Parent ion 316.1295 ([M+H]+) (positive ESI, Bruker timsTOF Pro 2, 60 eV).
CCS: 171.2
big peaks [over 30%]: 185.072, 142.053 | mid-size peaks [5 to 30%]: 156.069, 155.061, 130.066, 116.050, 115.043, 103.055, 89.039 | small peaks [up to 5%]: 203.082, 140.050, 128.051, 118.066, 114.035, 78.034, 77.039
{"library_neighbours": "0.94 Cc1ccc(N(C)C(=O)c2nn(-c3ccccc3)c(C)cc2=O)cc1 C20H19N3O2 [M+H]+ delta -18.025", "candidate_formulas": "C16H17N3O4 (+1.0 ppm), C15H22ClNO4 (-4.8 ppm), C11H26ClN3OS2 (+5.2 ppm), C14H22FN3S2 (-5.4 ppm); 43 CHNOPSFCl formulas within 10 ppm", "formula": "C16H17N3O4", "diagnostic_ions": "77.039 = phenyl", "smiles": "Cc1cc(C(=O)N2CCOC(C(=O)O)C2)nn1-c1ccccc1"}
